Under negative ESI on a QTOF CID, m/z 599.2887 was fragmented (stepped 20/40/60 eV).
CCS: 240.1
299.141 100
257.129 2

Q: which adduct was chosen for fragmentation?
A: [2M-H]-
Q: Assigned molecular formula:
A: C17H20N2O3
Q: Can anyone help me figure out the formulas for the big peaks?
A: 299.141 C17H19N2O3-
Q: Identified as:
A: N-{[3-(dimethylamino)phenyl]methyl}-3,5-dihydroxy-N-methylbenzamide
Q: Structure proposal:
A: CN(Cc1cccc(N(C)C)c1)C(=O)c1cc(O)cc(O)c1
